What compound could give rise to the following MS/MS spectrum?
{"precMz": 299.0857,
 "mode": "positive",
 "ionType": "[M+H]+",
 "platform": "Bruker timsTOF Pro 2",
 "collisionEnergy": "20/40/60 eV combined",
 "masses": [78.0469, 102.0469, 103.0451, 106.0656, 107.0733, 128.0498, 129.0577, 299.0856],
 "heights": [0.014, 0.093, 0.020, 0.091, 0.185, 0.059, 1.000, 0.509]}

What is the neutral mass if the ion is [M+H]+? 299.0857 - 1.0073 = 298.0784 Da.
Taking C16H14N2O2S from the 50 candidates at 10 ppm (+2.8 ppm error, RDBE 11).
The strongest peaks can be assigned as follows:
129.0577 C9H7N+, loss of C7H8NO2S
128.0498 C9H6N+, loss of C7H9NO2S
107.0733 C7H9N+, loss of C9H6NO2S
106.0656 C7H8N+, loss of C9H7NO2S
Cleaved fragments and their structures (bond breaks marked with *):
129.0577 *c1ccc2ncccc2c1
128.0498 *c1ccc2ncccc2c1
107.0733 *Nc1ccccc1C
106.0656 *Nc1ccccc1C
It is N-(2-methylphenyl)quinoline-6-sulfonamide, C16H14N2O2S; SMILES string c1ccc(C)c(NS(=O)(=O)c2ccc3ncccc3c2)c1.
